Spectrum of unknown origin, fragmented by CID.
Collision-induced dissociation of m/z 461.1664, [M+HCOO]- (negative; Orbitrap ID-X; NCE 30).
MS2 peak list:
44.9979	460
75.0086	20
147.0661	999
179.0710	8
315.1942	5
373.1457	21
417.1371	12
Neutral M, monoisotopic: 416.1682. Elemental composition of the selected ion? C20H29O12-. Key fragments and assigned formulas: 147.0661 C6H11O4-; 44.9979 CHO2-. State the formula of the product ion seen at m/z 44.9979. CHO2-. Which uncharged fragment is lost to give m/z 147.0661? C14H18O8. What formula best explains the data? C19H28O10. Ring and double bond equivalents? 6. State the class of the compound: Organic oxygen compounds > Organooxygen compounds > Carbohydrates and carbohydrate conjugates. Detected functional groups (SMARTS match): ester, alcohol, glycoside, benzene ring. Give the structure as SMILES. CCC(C)(O)C(O)C(=O)OCc1ccc(OC2OC(CO)C(O)C(O)C2O)cc1.
